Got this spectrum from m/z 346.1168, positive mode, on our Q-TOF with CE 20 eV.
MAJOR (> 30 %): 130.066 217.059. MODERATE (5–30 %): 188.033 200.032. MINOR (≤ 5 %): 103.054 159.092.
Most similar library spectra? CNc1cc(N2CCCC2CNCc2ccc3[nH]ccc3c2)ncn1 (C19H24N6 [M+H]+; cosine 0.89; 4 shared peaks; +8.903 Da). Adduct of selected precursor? [M+H]+. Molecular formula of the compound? C18H14F3N3O. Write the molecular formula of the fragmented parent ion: C18H15F3N3O+. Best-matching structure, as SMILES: CC(NCc1nc2cc(C(F)(F)F)ccc2o1)c1ccc(C#N)cc1.
